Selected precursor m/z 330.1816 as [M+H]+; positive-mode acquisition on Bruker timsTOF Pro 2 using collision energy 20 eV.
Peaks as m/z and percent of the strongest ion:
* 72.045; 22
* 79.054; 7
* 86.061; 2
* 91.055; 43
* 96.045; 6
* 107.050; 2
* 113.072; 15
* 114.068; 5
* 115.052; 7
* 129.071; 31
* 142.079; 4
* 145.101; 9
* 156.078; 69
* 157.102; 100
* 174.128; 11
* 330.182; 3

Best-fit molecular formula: C18H23N3O3. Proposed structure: Cc1noc(C)c1NC(=O)NC(c1ccccc1)C1(CO)CCC1.
